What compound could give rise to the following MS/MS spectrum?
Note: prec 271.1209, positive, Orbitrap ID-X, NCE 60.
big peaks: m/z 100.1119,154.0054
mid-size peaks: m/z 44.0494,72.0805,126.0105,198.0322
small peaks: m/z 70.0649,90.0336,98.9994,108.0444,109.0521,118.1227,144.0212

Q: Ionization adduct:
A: [M+H]+
Q: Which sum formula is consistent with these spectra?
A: C13H19ClN2O2
Q: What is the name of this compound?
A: Chloroprocaine
Q: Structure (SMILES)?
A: CCN(CC)CCOC(=O)c1ccc(N)cc1Cl
